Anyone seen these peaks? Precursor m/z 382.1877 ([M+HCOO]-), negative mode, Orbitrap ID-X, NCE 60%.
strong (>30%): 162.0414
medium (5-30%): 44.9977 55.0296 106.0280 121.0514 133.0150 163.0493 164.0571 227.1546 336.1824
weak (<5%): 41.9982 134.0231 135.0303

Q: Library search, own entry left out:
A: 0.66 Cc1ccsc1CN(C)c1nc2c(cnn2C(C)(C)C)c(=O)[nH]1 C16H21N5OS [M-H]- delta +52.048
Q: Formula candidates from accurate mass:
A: C19H23N5O (-2.3 ppm), C16H32FNOS2 (-4.3 ppm), C12H28N5O4P (+4.8 ppm); 12 CHNOPSFCl formulas within 5 ppm
Q: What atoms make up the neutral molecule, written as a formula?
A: C19H23N5O
Q: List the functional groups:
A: benzene ring; pyrazole; pyrimidine
Q: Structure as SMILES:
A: Cc1ccc(C2(CNc3nc4[nH]ncc4c(=O)[nH]3)CCCC2)c(C)c1
Q: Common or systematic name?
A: 6-({[1-(2,4-dimethylphenyl)cyclopentyl]methyl}amino)-1H,4H,7H-pyrazolo[3,4-d]pyrimidin-4-one
